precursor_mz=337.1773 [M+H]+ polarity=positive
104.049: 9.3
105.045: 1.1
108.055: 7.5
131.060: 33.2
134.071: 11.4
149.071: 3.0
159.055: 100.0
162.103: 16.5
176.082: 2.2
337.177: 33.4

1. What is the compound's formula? C18H20N6O
2. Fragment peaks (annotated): 162.103 C9H12N3+; 159.055 C9H7N2O+; 134.071 C7H8N3+; 131.060 C8H7N2+; 108.055 C5H6N3+
3. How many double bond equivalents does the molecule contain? 12
4. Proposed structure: Cc1cnc2cc(C(=O)NC3CCCN(c4ncccn4)C3)ccn12
5. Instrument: Orbitrap ID-X
6. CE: stepped or merged NCE 20/45/60
